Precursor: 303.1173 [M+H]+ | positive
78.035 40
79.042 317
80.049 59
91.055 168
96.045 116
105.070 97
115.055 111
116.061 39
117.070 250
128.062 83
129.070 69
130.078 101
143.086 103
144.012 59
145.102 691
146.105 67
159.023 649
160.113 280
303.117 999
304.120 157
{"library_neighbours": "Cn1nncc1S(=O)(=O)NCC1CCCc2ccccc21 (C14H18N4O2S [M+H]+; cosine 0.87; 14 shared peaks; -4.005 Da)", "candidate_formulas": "C9H18N8S2 (+1.5 ppm), C16H18N2O2S (+3.7 ppm), C11H18F4N2OS (+8.0 ppm), C11H16F2N6S (-8.3 ppm), C15H17F3O3 (-9.8 ppm); 49 CHNOPSFCl formulas within 10 ppm", "formula": "C16H18N2O2S", "precursor_ion": "C16H19N2O2S+", "fragments": "160.113 C11H14N+, 145.102 C11H13+, 117.070 C9H9+, 91.055 C7H7+, 79.042 C5H5N+", "diagnostic_ions": "91.055 = benzyl/tropylium", "smiles": "CC1(CNS(=O)(=O)c2cccnc2)Cc2ccccc2C1", "instrument": "Bruker timsTOF Pro 2", "collision_energy": "stepped 20/40/60 eV"}
